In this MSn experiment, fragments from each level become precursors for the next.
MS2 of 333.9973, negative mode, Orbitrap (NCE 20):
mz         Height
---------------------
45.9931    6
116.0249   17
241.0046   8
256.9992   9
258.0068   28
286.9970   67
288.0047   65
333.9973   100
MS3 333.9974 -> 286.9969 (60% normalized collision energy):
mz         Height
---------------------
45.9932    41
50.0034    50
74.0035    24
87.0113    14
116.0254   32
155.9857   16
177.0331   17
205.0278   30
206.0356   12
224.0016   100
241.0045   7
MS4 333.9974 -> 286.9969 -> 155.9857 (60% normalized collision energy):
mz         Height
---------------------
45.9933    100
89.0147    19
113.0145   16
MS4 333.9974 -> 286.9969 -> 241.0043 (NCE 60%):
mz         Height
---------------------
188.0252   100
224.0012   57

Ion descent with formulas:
C12H5ClN5O5- -(HNO2)-> C12H4ClN4O3- -(C6HN3O)-> C6H3ClNO2-
C12H5ClN5O5- -(HNO2)-> C12H4ClN4O3- -(NO2)-> C12H4ClN3O-
Adduct: [M-H]-
Formula: C12H6ClN5O5
Smiles: c1(Cl)ccc(Nc2ccc3nonc3c2[N+](=O)[O-])cc1[N+](=O)[O-]
Name: HIF-2alpha-IN-3
